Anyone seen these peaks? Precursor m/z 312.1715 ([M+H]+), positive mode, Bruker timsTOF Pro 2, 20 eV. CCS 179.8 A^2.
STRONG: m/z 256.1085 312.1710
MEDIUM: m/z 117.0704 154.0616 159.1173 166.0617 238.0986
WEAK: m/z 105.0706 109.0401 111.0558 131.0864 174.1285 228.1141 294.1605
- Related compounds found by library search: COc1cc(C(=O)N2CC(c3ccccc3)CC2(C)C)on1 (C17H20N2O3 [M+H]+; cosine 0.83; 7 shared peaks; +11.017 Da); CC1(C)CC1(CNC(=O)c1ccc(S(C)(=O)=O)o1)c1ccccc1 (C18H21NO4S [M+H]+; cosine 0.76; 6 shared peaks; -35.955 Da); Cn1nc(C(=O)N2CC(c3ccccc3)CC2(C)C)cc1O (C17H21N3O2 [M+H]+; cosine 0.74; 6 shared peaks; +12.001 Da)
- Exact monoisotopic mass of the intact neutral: 311.1634
- Which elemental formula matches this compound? C18H21N3O2
- What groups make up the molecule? amide, methoxy, benzene ring, pyrrolidine, pyrimidine
- Inferred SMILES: N1(C(=O)c2ccnc(OC)n2)CC(c2ccccc2)CC1(C)C
